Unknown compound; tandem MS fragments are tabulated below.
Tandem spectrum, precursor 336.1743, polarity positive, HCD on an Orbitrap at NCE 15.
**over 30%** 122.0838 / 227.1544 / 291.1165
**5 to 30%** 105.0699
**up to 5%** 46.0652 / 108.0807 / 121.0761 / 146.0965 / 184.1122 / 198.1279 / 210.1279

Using [M+H]+, the arithmetic 336.1743 - 1.0073 gives 335.1670 Da for M.
Taking C17H25N3O2S from the 17 candidates at 5 ppm (+0.8 ppm error, RDBE 7).
Interpretation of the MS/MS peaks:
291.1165 C15H19N2O2S+, loss of dimethylamine or ethylamine (C2H7N)
122.0838 C7H10N2+, loss of C10H16NO2S
121.0761 C7H9N2+, loss of C10H17NO2S
105.0699 C8H9+, loss of C9H17N3O2S
Substructures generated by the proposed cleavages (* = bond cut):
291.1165 *C(CNS(=O)(=O)Cc1cccc(C)c1)c1cccn1C
105.0699 *Cc1cccc(C)c1
Result: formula C17H25N3O2S, SMILES Cc1cccc(CS(=O)(=O)NCC(c2cccn2C)N(C)C)c1
